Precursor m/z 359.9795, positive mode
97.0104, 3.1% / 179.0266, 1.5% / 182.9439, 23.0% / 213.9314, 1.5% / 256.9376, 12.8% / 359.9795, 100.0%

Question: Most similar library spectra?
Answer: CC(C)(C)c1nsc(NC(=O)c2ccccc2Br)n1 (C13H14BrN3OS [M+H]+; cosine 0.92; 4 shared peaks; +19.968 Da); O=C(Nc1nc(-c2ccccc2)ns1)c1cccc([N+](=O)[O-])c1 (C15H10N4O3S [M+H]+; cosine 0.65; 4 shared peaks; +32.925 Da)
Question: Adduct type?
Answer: [M+H]+
Question: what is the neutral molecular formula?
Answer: C15H10BrN3OS
Question: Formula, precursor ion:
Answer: C15H11BrN3OS+
Question: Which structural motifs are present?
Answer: amide, benzene ring, aryl bromide
Question: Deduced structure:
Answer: O=C(Nc1nc(-c2ccccc2)ns1)c1cccc(Br)c1
Question: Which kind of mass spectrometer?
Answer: Orbitrap ID-X
Question: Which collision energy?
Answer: NCE 20%
